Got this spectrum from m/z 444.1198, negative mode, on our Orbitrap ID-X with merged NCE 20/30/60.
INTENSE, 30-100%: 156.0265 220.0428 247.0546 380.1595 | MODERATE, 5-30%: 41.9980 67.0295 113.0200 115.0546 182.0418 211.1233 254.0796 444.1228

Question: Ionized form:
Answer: [M-H]-
Question: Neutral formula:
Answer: C22H21F2N3O3S
Question: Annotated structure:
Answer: CC1=C(c2ccccc2)S(=O)(=O)N=C1N1CCCN(C(=O)c2cc(F)cc(F)c2)CC1
Question: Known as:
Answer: (3,5-DIFLUOROPHENYL)[4-(4-METHYL-1,1-DIOXIDO-5-PHENYL-3-ISOTHIAZOLYL)-1,4-DIAZEPAN-1-YL]METHANONE
